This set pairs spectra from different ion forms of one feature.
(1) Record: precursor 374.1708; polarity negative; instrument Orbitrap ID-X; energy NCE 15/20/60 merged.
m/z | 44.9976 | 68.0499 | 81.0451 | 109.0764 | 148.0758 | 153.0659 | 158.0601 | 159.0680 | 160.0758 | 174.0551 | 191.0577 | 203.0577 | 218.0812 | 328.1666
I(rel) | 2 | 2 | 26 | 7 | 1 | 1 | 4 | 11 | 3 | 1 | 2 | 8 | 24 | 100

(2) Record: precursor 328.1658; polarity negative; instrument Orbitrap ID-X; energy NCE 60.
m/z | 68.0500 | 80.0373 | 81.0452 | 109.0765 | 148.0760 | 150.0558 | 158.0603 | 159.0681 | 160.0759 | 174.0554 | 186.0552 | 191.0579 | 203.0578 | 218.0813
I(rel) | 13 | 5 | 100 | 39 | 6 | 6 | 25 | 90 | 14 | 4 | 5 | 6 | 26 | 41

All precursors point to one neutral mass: 329.1726 from 374.1708 as [M+HCOO]-; 329.1731 from 328.1658 as [M-H]-.
Formula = C18H23N3O3
Fragments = from the [M-H]- precursor, 218.0813 C12H12NO3-, 203.0578 C11H9NO3-, 159.0681 C10H9NO-, 109.0765 C6H9N2-, 81.0452 C4H5N2-
Name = methyl 4-(1-ethyl-3-methyl-1H-pyrazol-4-yl)-2-methyl-5-oxo-1,4,5,6,7,8-hexahydro-3-quinolinecarboxylate
Smiles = C12=C(C(=O)CCC1)C(c1cn(CC)nc1C)C(C(=O)OC)=C(C)N2
